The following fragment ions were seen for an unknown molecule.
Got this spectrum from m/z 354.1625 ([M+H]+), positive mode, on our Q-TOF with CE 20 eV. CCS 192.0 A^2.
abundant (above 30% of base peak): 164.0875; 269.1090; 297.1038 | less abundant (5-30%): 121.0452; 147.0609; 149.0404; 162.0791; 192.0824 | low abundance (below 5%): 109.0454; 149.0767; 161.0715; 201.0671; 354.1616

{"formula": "C20H20FN3O2", "smiles": "O=C(NC1CC1)C(Nc1ccc2c(c1)NC(=O)CC2)c1ccc(F)cc1"}
